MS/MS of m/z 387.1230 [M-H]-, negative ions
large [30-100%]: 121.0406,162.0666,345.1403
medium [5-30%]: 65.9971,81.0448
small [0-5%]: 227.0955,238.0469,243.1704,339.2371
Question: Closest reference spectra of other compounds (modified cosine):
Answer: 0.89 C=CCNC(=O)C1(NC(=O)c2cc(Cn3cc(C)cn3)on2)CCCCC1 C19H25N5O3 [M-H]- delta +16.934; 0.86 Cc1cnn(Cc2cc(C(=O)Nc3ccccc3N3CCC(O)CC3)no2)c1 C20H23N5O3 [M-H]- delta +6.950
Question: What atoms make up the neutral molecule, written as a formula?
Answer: C19H21ClN4O3
Question: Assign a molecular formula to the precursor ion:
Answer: C19H20ClN4O3-
Question: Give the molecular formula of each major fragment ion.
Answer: 162.0666 C8H8N3O-, 121.0406 C6H5N2O-, 81.0448 C4H5N2-, 65.9971 C3NO-
Question: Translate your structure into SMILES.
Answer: CCC(CNC(=O)c1cc(Cn2cc(C)cn2)on1)Oc1ccccc1Cl
Question: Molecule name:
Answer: N-[2-(2-chlorophenoxy)butyl]-5-[(4-methyl-1H-pyrazol-1-yl)methyl]-1,2-oxazole-3-carboxamide
Question: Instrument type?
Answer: Bruker timsTOF Pro 2
Question: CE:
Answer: stepped 20/40/60 eV
Question: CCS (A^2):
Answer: 206.6
